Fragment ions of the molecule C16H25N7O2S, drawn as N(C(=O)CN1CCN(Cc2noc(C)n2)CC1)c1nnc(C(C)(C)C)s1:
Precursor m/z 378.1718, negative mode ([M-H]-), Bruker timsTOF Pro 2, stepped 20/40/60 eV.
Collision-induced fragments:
large [>30%] at m/z 83.025 [C3H3N2O-] / 378.169 [C16H24N7O2S-].
medium [5-30%] at m/z 279.116 / 336.163 [C14H22N7OS-].
small [<5%] at m/z 180.003.
CCS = 250.1
